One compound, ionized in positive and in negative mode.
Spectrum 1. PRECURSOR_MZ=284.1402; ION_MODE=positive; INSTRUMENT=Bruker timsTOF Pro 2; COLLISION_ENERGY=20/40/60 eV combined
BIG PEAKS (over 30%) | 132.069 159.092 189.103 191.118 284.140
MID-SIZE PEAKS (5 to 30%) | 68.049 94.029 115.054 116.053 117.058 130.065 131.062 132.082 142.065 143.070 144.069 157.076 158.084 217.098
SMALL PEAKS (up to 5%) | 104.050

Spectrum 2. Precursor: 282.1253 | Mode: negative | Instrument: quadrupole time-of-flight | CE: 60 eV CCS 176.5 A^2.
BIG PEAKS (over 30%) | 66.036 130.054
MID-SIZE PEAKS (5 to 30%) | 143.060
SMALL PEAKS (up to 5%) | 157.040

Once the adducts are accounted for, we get 283.1329 from 284.1402 as [M+H]+, 283.1326 from 282.1253 as [M-H]-.
Neutral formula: C16H17N3O2
Fragment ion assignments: from the [M-H]- precursor, 157.040 C9H5N2O-; 143.060 C9H7N2-; 130.054 C8H6N2-; 66.036 C4H4N-
Report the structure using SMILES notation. COCCn1ccc2cc(NC(=O)c3ccc[nH]3)ccc21
Proper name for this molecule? N-[1-(2-methoxyethyl)-1H-indol-5-yl]-1H-pyrrole-2-carboxamide
